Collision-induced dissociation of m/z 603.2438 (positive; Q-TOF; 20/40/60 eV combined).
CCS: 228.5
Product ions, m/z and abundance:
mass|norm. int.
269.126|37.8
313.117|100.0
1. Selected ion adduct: [2M+Na]+
2. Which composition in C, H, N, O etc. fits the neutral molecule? C15H18N2O4
3. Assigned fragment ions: 313.117 C15H18N2NaO4+, 269.126 C14H18N2NaO2+
4. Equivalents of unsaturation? 8
5. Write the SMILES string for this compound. C1OCCC1CN(C(=O)c1ccnc(C(=O)O)c1)C1CC1
